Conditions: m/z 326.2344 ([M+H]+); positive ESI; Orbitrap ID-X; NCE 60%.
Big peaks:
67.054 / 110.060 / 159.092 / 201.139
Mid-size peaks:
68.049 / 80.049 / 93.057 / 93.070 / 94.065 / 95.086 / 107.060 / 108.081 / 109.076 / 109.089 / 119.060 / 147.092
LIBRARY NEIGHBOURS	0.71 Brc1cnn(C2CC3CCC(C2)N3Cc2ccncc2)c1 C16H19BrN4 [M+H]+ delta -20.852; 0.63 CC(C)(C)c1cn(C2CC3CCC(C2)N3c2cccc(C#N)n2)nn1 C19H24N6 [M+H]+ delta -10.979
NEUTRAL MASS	325.2266
FORMULA	C19H27N5
FRAGMENTS	201.139 C13H17N2+; 159.092 C10H11N2+; 67.054 C5H7+
SMILES	CC(C)(C)c1cn(C2CC3CCC(C2)N3Cc2ccccn2)nn1
